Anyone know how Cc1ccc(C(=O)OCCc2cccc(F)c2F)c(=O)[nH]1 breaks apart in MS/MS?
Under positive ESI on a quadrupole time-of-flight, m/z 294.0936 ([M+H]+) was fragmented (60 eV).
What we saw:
74.0154:8[C6H2+] 75.0232:27[C6H3+] 80.0498:60[C5H6N+] 91.0544:15[C7H7+] 95.0296:17[C6H4F+] 101.0389:100[C8H5+] 108.0450:65 115.0360:18[C6H5F2+] 119.0299:8 121.0454:12[C8H6F+] 136.0399:90 141.0520:9[C8H7F2+]
